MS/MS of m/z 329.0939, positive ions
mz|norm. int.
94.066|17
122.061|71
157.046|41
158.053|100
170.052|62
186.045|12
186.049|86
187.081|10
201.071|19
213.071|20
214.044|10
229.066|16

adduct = [M+H-NH3]+
formula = C17H16FN3O4
fragments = 186.049 C12H7FO+; 170.052 C12H7F+; 158.053 C11H7F+
groups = amide; methoxy; benzene ring; aryl fluoride
smiles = COc1ccc(-c2ccc(C(=O)NC(C(N)=O)C(N)=O)c(F)c2)cc1
instrument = Bruker timsTOF Pro 2
collision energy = 60 eV
ccs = 175.7
